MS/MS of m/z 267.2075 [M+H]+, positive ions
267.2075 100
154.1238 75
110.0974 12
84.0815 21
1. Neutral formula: C15H26N2O2
2. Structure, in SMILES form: C1CC2COCCC2N(CC(=O)N2CCCCC2)C1
3. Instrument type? Bruker timsTOF Pro 2
4. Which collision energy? stepped 20/40/60 eV
5. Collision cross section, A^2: 165.1
